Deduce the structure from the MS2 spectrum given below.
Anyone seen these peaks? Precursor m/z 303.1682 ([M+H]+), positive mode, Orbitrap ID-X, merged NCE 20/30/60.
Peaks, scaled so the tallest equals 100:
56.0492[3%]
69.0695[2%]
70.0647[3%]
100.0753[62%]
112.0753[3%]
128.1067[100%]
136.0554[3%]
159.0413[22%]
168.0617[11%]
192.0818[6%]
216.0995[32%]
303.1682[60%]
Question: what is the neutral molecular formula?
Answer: C15H21F3N2O
Question: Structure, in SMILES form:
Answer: FC(F)(F)c1ccccc1CNCCCN1CCOCC1
